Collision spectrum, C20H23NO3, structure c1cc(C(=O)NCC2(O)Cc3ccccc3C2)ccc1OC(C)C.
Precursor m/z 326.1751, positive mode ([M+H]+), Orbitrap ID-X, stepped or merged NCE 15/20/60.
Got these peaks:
<peaks>
(121.0280,100)
(163.0752,78)
(129.0696,71)
(308.1645,30)
(326.1739,15)
(128.0616,7)
(192.1018,4)
(146.0963,3)
(111.0436,2)
</peaks>
